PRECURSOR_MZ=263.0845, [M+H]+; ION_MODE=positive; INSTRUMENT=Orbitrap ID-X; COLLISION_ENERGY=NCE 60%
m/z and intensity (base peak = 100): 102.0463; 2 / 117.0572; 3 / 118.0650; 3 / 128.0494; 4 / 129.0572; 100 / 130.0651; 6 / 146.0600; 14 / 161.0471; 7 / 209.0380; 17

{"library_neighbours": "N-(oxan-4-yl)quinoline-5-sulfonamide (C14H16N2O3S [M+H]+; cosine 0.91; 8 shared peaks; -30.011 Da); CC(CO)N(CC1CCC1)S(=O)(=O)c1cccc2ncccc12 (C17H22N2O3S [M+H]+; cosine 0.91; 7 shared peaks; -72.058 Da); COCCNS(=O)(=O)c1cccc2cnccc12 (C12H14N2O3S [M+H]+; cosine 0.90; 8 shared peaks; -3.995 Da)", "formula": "C13H14N2O2S", "smiles": "O=S(=O)(NCC1CC1)c1ccc2ncccc2c1"}
